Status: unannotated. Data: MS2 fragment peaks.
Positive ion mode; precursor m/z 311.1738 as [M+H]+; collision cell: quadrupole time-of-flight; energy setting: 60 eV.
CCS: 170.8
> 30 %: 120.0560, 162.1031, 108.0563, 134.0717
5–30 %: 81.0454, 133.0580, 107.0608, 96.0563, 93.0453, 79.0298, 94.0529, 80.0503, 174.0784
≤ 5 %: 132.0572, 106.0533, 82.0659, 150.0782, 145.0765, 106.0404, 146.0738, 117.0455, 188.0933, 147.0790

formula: C15H18N8
smiles: Cn1ncc2c(NCC3CCCN3c3cccnn3)ncnc21
